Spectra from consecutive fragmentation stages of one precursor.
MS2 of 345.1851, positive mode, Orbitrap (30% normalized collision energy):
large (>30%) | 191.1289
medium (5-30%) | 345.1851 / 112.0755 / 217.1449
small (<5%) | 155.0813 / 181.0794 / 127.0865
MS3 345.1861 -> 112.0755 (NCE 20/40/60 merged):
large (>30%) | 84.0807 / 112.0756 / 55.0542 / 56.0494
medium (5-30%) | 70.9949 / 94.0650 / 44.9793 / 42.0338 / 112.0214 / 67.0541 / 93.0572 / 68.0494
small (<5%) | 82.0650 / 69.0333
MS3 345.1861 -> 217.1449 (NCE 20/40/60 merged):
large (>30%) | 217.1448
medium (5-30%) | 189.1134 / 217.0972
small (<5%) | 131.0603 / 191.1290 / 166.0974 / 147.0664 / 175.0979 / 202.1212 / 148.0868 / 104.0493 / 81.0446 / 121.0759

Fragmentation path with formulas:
C17H25N6S+ -(C5H8N2S)-> C12H17N4+
- Which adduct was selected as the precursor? [M+H]+
- Formula: C17H24N6S
- Molecular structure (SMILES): Cc1nc(CN2CCN(c3nccc(N4CCCC4)n3)CC2)cs1
